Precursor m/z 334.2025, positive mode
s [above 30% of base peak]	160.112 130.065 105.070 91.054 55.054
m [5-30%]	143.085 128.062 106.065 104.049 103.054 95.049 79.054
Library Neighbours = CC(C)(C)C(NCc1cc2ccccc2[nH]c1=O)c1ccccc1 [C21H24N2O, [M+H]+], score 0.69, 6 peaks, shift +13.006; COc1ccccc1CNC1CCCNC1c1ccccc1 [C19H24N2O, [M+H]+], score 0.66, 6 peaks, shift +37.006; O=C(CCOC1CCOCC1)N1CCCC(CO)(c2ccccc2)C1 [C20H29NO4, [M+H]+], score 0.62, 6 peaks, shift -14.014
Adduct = [M+H]+
Candidate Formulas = C20H23N5 (-0.4 ppm), C12H27N7O2S (+1.6 ppm), C17H32FNS2 (-2.4 ppm), C9H26ClF2N9 (-4.7 ppm); 10 CHNOPSFCl formulas within 5 ppm
Formula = C20H23N5
Name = N-benzylidene-N-{1-[1-(2,6-dimethylphenyl)-1H-tetraazol-5-yl]-1-methylpropyl}amine
Smiles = CCC(C)(N=Cc1ccccc1)c1nnnn1-c1c(C)cccc1C
Instrument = Orbitrap ID-X
Collision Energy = NCE 60%
